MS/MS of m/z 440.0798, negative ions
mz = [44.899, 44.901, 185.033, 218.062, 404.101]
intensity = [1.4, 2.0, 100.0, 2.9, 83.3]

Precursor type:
[M+Cl]-
Exact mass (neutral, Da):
405.1100
Possible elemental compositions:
C21H19F3NO2P (-0.4 ppm), C20H15F4N3O2 (+0.9 ppm), C17H17ClFN7O2 (-3.0 ppm), C10H22ClF5N5O2P (-3.9 ppm), C22H25Cl2NS (+4.7 ppm); 86 CHNOPSFCl formulas within 5 ppm
Neutral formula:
C20H15F4N3O2
Any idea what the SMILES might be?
CC(O)(Cn1ccc2cc(F)ccc21)C(=O)Nc1ccc(C#N)c(C(F)(F)F)c1
Best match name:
(R)-UT-155
MS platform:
Orbitrap ID-X, MSn scans merged into one pseudo-MS2
Which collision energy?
stepped or merged NCE 15/20/40/60
